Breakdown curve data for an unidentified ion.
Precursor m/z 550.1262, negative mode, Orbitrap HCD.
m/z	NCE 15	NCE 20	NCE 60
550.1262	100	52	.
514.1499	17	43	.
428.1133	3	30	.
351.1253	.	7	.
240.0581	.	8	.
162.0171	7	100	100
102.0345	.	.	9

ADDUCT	[M+Cl]-
FRAGMENTS	514.1499 C27H24ClF3N3O2-; 162.0171 C6H3F3NO-
FORMULA	C27H25ClF3N3O2
CLASS	Stilbenes
SMILES	n1cc(C(F)(F)F)ccc1OC(C)(C)C(=O)NC(C)C(Cc1ccc(Cl)cc1)c1cccc(C#N)c1
